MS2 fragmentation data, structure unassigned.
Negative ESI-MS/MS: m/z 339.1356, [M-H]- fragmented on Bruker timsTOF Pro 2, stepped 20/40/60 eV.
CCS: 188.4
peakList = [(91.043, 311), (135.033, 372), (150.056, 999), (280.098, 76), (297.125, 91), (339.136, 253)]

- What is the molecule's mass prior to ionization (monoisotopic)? 340.1423
- Parent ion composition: C19H19N2O4-
- Determine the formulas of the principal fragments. 297.125 C17H17N2O3-; 280.098 C17H14NO3-; 150.056 C8H8NO2-; 135.033 C7H5NO2-; 91.043 C6H5N-
- Deduce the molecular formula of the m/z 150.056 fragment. C8H8NO2-
- Which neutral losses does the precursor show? C2H2O (ketene) to 297.125
- Write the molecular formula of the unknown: C19H20N2O4
- Compute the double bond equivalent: 11
- What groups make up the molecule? ester, amide, methoxy, benzene ring
- Any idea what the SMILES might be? COC(=O)c1ccc(NC(=O)CC(NC(C)=O)c2ccccc2)cc1
